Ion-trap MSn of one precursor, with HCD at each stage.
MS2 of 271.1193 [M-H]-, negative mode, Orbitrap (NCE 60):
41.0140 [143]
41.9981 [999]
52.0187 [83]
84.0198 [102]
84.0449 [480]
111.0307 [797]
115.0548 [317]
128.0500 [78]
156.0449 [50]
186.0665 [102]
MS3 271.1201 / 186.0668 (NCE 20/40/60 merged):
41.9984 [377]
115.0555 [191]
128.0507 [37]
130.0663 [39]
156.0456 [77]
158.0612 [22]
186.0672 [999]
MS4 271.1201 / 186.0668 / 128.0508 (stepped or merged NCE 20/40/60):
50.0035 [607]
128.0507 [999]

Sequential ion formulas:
C14H15N4O2-, minus C4H7NO gives C10H8N3O-, minus CH2N2O gives C9H6N-
Question: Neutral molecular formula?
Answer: C14H16N4O2
Question: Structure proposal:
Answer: c1(CC(NC(=O)C2CC2)c2n[nH]c(=O)[nH]2)ccccc1
